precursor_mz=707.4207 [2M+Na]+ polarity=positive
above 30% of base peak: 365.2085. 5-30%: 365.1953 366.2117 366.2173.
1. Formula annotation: C18H26N6O
2. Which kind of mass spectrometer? Bruker timsTOF Pro 2
3. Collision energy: 20/40/60 eV combined
